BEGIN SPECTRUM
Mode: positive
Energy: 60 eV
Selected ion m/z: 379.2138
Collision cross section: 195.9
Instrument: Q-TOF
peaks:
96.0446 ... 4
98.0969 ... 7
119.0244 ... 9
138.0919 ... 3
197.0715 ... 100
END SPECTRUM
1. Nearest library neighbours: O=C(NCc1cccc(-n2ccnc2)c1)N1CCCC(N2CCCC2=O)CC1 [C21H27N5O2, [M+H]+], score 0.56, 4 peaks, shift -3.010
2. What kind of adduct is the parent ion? [M+H]+
3. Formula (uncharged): C22H26N4O2
4. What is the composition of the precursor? C22H27N4O2+
5. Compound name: 4-(2-oxopyrrolidin-1-yl)-N-(2-phenylpyridin-4-yl)azepane-1-carboxamide
6. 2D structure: O=C(Nc1ccnc(-c2ccccc2)c1)N1CCCC(N2CCCC2=O)CC1
